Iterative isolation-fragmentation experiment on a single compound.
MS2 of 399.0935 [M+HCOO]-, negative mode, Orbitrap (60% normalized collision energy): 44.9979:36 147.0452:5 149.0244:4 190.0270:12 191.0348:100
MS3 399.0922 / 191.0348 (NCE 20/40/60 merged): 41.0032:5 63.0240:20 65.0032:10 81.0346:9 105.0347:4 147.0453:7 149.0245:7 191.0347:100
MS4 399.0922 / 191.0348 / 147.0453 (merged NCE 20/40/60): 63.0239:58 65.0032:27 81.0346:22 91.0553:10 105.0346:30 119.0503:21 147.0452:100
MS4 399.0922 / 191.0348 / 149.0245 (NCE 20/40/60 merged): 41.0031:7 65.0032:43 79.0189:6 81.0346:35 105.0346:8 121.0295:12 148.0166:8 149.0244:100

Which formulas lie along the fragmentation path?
C17H19O11-, minus C7H12O7 gives C10H7O4-, minus CO2 gives C9H7O2-
C17H19O11-, minus C7H12O7 gives C10H7O4-, minus C2H2O gives C8H5O3-
Which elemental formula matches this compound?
C16H18O9
Identify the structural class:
Organic oxygen compounds > Organooxygen compounds > Carbohydrates and carbohydrate conjugates
Compound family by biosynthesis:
Polyketides / Chromanes / Chromones
Enter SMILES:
Cc1cc(=O)c2c(O)cc(OC3OC(CO)C(O)C(O)C3O)cc2o1
So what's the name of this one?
Undulatoside A
Name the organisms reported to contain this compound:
Sinoadina racemosa, Pancratium biflorum, Helichrysum arenarium
